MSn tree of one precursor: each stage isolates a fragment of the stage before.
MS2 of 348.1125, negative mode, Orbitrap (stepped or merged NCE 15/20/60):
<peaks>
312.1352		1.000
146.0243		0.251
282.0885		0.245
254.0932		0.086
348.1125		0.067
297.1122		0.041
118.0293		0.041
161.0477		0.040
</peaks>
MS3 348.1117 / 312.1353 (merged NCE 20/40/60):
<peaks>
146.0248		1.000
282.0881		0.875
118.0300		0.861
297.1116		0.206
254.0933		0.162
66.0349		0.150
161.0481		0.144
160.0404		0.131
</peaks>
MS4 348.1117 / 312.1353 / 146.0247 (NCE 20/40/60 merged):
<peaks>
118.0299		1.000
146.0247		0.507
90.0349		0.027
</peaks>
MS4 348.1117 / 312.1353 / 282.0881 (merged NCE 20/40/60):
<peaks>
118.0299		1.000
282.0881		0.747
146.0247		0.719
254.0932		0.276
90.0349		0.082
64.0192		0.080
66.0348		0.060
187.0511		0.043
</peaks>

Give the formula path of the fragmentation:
C17H19ClN3O3-, minus ClH gives C17H18N3O3-, minus C2H6 gives C15H12N3O3-
What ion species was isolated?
[M+Cl]-
Formula:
C17H19N3O3
Structure, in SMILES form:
c1(C(=O)NCCn2cccc2)cc2cc(OC)c(OC)cc2[nH]1
